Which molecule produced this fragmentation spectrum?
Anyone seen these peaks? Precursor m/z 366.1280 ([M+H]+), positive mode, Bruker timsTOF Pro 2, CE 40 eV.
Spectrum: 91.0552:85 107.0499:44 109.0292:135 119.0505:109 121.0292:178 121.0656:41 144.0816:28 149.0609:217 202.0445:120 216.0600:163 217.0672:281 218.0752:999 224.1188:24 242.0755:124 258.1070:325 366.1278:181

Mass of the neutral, [M+H]+ basis: 366.1280 - 1.0073 = 365.1207 Da
Exam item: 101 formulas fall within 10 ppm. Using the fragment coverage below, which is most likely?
C10H20N7O6P -1.5 ppm, 100%
C20H19N3O2S +2.5 ppm, 100%
C12H15N9O5 +3.0 ppm, 100%
C17H18ClF2N5 -3.2 ppm, 100%
Both C20H19N3O2S and C12H15N9O5 account for the product ions equally. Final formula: C20H19N3O2S (+2.5 ppm, RDBE 13).
Explaining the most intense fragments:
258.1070 C14H16N3S+, loss of C6H4O2
242.0755 C13H12N3S+, loss of C7H8O2
218.0752 C11H12N3S+, loss of C9H8O2
216.0600 C11H10N3S+, loss of C9H10O2
149.0609 C9H9O2+, loss of C11H11N3S
121.0292 C7H5O2+, loss of C13H15N3S
109.0292 C6H5O2+, loss of C14H15N3S
Substructures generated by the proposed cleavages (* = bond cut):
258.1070 *CC(*)CSc1nnc(C2CC2)n1-c1ccccc1
242.0755 *C(*)CSc1nnc(C2CC2)n1-c1ccccc1
218.0752 *Sc1nnc(C2CC2)n1-c1ccccc1
216.0600 *Sc1nnc(C2CC2)n1-c1ccccc1
Here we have 3-cyclopropyl-5-{[(2,3-dihydro-1,4-benzodioxin-2-yl)methyl]sulfanyl}-4-phenyl-4H-1,2,4-triazole, C20H19N3O2S, whose SMILES is c1ccc(-n2c(SCC3COc4ccccc4O3)nnc2C2CC2)cc1.
